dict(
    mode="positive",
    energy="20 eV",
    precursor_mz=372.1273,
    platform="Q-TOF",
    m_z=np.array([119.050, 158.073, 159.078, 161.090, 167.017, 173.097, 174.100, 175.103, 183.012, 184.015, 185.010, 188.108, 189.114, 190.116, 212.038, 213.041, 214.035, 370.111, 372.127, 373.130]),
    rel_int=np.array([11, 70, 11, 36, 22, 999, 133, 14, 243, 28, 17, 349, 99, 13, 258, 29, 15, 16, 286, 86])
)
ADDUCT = [M+H]+
NEUTRAL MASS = 371.1191
PRECURSOR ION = C20H22NO4S+
FRAGMENTS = 212.038 C9H10NO3S+; 188.108 C12H14NO+; 173.097 C12H13O+
FORMULA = C20H21NO4S
RDBE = 11
GROUPS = methoxy, sulfonamide, benzene ring
SMILES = COc1ccc2c(c1)C1(CC1)CN(S(=O)(=O)c1cccc3c1OCC3)C2
